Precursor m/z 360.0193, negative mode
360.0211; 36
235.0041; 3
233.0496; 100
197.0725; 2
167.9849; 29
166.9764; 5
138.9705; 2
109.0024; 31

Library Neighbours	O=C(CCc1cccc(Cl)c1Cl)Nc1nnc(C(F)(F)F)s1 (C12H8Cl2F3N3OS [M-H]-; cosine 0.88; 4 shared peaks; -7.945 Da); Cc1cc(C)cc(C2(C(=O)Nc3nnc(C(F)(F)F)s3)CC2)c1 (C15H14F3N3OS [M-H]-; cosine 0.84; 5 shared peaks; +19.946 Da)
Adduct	[M-H]-
Candidate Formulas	C14H11ClF3N3OS (+0.6 ppm), C10H12N5O6PS (+5.5 ppm), C23H8NO2P (-7.4 ppm), C17H7F4N3S (-8.6 ppm); 140 CHNOPSFCl formulas within 10 ppm
Formula	C14H11ClF3N3OS
Fragments	167.9849 C3HF3N3S-
Rdbe	9
Smiles	O=C(Nc1nnc(C(F)(F)F)s1)C1(Cc2ccccc2Cl)CC1
Instrument	Bruker timsTOF Pro 2
Collision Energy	40 eV
Ccs	176.3
